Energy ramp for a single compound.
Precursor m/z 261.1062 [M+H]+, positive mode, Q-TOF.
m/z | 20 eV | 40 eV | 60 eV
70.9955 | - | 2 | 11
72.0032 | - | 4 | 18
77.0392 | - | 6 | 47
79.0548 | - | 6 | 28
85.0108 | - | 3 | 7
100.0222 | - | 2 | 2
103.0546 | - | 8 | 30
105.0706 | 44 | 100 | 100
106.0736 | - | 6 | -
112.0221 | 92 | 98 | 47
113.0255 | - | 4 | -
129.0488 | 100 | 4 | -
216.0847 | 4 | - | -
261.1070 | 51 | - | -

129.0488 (C5H9N2S+) rules the low-energy spectrum, and 105.0706 (C8H9+) rules the high-energy one.
FORMULA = C14H16N2OS
SMILES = Cc1ccc(CC(=O)NCc2nc(C)cs2)cc1
